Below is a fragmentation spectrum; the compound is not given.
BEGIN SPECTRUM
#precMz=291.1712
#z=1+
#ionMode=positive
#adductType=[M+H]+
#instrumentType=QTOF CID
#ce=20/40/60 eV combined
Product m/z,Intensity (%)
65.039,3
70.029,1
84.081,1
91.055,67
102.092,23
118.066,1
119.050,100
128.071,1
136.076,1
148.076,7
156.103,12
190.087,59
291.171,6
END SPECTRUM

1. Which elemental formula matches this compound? C16H22N2O3
2. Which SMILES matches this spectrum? C(CNC(=O)c1cccc(C)c1)C(=O)N1CCOC(C)C1
